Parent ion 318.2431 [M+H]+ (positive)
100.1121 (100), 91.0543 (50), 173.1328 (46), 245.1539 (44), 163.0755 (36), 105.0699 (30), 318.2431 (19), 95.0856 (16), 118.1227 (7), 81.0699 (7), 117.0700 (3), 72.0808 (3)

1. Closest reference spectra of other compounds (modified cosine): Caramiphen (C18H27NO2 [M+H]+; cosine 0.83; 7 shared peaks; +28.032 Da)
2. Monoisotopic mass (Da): 317.2355
3. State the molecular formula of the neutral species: C20H31NO2
4. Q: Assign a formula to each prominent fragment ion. 173.1328 C13H17+, 100.1121 C6H14N+, 91.0543 C7H7+
5. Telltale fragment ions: 91.0543 = benzyl/tropylium
6. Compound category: Benzenoids / Benzene and substituted derivatives
7. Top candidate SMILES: CCN(CC)CCOC(=O)C(c1ccccc1)C1CCCCC1
8. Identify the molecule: drofenine
9. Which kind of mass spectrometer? Orbitrap ID-X
10. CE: 30% (normalized)
